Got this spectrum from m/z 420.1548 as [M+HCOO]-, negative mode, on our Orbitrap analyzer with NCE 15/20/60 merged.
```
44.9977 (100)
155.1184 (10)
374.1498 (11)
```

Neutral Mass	375.1570
Formula	C17H21F4N3O2
Fragments	374.1498 C17H20F4N3O2-, 155.1184 C8H15N2O-
Neutral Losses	CH2O2 (formic acid from the adduct) to 374.1498
Smiles	c1c(F)ccc(CNC(=O)N2CCC(CNC(C)=O)CC2)c1C(F)(F)F
